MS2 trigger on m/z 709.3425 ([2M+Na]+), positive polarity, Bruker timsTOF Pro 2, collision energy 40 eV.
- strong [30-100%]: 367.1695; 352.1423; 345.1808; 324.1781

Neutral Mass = 343.1759
Formula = C18H24F3NO2
